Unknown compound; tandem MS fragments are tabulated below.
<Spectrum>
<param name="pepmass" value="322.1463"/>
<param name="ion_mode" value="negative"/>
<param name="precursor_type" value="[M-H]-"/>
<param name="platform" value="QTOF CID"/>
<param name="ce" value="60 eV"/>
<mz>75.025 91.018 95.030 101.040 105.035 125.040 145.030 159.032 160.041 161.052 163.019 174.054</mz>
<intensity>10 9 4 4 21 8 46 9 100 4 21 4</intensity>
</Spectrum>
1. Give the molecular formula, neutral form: C17H22FNO4
2. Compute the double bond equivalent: 7
3. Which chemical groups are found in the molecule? carboxylic acid; amide; methoxy; benzene ring; piperidine; aryl fluoride
4. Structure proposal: COc1cccc(CCC(=O)N2CCC(CC(=O)O)CC2)c1F
5. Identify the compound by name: 2-{1-[3-(2-fluoro-3-methoxyphenyl)propanoyl]piperidin-4-yl}acetic acid
